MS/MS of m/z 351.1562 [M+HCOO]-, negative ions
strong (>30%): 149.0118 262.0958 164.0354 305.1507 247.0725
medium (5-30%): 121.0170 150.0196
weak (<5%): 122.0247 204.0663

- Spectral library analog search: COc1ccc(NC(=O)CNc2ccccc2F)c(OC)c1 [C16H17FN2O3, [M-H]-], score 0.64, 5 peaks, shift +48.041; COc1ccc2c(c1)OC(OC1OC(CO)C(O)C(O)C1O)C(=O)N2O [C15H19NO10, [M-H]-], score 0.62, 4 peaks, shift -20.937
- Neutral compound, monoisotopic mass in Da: 306.1580
- Give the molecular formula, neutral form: C16H22N2O4
- Identify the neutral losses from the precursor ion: CH2O2 (formic acid from the adduct) to 305.1507
- Total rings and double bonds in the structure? 7
- Which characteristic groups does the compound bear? amide, lactam, methoxy, benzene ring
- Resolved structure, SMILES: N(C(=O)C1CCCC(=O)N1)c1ccc(OC(C)C)c(OC)c1
- Instrument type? Orbitrap ID-X, MSn scans merged into one pseudo-MS2
- Energy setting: NCE 15/20/40/60 merged
